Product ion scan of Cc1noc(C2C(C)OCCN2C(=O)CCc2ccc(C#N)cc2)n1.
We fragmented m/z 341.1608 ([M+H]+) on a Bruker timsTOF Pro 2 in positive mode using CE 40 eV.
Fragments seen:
strong (>30%): 100.076 130.066
medium (5-30%): 82.066 103.055
weak (<5%): 116.050
